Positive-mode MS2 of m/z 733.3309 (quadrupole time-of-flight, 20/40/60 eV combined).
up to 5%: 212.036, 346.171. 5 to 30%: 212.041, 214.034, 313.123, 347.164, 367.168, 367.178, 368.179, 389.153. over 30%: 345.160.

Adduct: [2M+H]+
Neutral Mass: 366.1613
Precursor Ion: C36H53N4O8S2+
Formula: C18H26N2O4S
Rdbe: 7
Smiles: CN(C)S(=O)(=O)c1cccc(C(=O)N2CCCC(OCC3CC3)C2)c1
Name: 3-[3-(cyclopropylmethoxy)piperidine-1-carbonyl]-N,N-dimethylbenzene-1-sulfonamide
